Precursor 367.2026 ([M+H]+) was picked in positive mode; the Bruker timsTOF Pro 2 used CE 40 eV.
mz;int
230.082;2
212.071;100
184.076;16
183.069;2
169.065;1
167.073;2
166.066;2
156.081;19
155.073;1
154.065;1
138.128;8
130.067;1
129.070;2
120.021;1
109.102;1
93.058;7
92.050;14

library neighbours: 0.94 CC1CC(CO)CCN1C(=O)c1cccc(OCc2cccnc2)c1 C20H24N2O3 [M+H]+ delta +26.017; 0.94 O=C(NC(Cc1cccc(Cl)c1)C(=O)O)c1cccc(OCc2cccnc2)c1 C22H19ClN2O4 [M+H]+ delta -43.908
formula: C22H26N2O3
groups: amide, alcohol, benzene ring, pyridine, piperidine
smiles: O=C(c1cccc(OCc2cccnc2)c1)N1CCC(O)C2CCCCC21
